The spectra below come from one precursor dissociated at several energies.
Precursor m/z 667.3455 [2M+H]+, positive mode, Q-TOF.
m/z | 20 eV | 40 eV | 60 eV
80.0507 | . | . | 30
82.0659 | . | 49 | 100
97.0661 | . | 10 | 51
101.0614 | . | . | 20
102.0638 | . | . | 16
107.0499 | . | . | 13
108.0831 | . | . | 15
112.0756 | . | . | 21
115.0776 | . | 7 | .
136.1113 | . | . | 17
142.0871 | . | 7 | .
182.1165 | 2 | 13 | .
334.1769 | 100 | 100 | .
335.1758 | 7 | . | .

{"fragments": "334.1769 C17H24N3O4+, 107.0499 C7H7O+, 101.0614 C5H9O2+, 97.0661 C6H9O+", "formula": "C17H23N3O4", "smiles": "CC(Oc1ccc(CO)cc1)c1cn(CC2(O)CCCOC2)nn1"}
